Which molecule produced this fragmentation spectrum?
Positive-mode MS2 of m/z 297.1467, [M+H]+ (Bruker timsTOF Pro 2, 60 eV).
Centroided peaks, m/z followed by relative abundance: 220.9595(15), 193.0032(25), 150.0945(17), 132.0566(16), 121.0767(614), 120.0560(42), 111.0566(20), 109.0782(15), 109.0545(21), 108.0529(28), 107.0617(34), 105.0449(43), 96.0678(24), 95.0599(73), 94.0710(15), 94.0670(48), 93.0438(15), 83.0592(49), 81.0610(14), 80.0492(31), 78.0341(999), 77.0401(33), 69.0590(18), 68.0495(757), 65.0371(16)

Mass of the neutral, [M+H]+ basis: 297.1467 - 1.0073 = 296.1394 Da
31 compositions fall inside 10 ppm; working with C15H16N6O (+2.9 ppm; RDBE 11).
Main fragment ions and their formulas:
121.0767 C7H9N2+, loss of C8H8N4O
105.0449 C6H5N2+, loss of C9H12N4O
95.0599 C5H7N2+, loss of C10H10N4O
94.0670 C6H8N+, loss of C9H9N5O
83.0592 C4H7N2+, loss of C11H10N4O
78.0341 C5H4N+, loss of C10H13N5O
68.0495 C4H6N+, loss of C11H11N5O
Proposed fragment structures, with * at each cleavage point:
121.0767 *CC(C*)n1cc(C)cn1
95.0599 *C(*)n1cc(C)cn1
83.0592 *n1cc(C)cn1
78.0341 *c1ccccn1
Formula C15H16N6O - structure Cc1cnn(C2CN(Cc3nc(-c4ccccn4)no3)C2)c1.
